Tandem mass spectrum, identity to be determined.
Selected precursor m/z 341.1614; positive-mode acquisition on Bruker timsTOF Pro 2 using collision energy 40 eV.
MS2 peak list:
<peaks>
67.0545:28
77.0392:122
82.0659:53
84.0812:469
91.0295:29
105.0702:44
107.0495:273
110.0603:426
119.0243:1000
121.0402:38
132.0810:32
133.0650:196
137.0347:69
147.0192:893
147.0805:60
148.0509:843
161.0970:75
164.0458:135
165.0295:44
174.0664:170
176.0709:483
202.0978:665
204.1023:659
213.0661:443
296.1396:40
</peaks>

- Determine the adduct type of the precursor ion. [M+H]+
- Monoisotopic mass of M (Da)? 340.1535
- Precursor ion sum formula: C18H21N4O3+
- What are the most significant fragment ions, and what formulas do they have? 213.0661 C12H9N2O2+; 204.1023 C12H14NO2+; 202.0978 C11H12N3O+; 176.0709 C10H10NO2+; 148.0509 C7H6N3O+; 147.0192 C7H3N2O2+; 119.0243 C6H3N2O+; 84.0812 C5H10N+
- What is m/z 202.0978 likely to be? C11H12N3O+
- From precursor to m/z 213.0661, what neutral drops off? C6H12N2O
- Diagnostic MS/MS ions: 84.0812 = tetrahydropyridinium (piperidine type)
- What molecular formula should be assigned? C18H20N4O3
- Double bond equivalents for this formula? 11
- Present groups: amide; urea; benzene ring; pyridine; piperidine
- Structure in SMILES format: c1nc(C(N)=O)ccc1NC(=O)N1CCC(Oc2ccccc2)CC1
